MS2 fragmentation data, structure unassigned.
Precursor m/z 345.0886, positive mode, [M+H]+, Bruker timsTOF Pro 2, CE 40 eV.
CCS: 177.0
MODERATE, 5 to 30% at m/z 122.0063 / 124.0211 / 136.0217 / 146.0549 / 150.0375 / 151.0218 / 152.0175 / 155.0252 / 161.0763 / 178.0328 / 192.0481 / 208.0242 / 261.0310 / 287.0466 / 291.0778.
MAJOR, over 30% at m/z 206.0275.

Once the [M+H]+ adduct is accounted for, M = 345.0886 - 1.0073 = 344.0813 Da.
Mass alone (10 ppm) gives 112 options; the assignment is C15H15F3N2O2S, error +2.0 ppm, RDBE 8.
The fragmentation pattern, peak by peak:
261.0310 C10H8F3N2OS+, loss of C5H8O
206.0275 C10H8NO2S+, loss of C5H8F3N
150.0375 C8H8NS+, loss of C7H8F3NO2
136.0217 C7H6NS+, loss of C8H10F3NO2
122.0063 C6H4NS+, loss of C9H12F3NO2
Output: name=4-oxo-N-(prop-2-en-1-yl)-N-(2,2,2-trifluoroethyl)-2,3,4,5-tetrahydro-1,5-benzothiazepine-7-carboxamide; formula=C15H15F3N2O2S; smiles=C=CCN(CC(F)(F)F)C(=O)c1ccc2c(c1)NC(=O)CCS2
